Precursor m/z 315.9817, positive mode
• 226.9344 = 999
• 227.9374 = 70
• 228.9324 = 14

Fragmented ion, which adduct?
[M+H]+
Molecular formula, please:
C11H10BrNO5
Assign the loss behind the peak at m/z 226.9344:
C3H7NO2
Groups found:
carboxylic acid; amide; benzene ring; aryl bromide
What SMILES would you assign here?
c1c(C(=O)NC(C)C(=O)O)cc(Br)c2c1OCO2
Which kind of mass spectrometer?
Bruker timsTOF Pro 2
CE:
20 eV
Collision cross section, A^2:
160.3
